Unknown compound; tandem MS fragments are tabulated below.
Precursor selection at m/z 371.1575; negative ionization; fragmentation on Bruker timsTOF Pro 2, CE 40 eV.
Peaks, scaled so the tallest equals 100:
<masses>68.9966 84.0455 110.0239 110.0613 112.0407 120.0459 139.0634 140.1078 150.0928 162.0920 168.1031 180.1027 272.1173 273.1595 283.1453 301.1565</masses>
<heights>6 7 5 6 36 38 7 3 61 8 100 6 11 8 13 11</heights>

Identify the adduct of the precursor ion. [M-H]-. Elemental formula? C18H23F3N2O3. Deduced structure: C(=O)(NC(CC)C(O)C(F)(F)F)C1CCCN(C(=O)c2ccccc2)C1.
